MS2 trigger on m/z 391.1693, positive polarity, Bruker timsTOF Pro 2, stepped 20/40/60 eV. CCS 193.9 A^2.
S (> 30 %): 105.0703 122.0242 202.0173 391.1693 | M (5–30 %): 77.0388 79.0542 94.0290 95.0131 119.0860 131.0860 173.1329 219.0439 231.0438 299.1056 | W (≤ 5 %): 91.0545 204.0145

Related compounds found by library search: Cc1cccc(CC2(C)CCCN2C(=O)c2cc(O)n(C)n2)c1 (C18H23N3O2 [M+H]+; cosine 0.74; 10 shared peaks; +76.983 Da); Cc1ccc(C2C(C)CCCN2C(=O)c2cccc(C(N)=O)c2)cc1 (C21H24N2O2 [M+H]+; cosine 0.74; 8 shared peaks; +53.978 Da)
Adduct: [M+H]+
Determine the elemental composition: C20H26N2O4S
Annotated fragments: 202.0173 C7H8NO4S+, 173.1329 C13H17+, 131.0860 C10H11+, 122.0242 C6H4NO2+, 105.0703 C8H9+
Calculate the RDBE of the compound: 9
Can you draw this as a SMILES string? Cc1ccc(C2C(C)CCCN2C(=O)c2ccc(CNS(C)(=O)=O)o2)cc1
Name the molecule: N-({5-[3-methyl-2-(4-methylphenyl)piperidine-1-carbonyl]furan-2-yl}methyl)methanesulfonamide
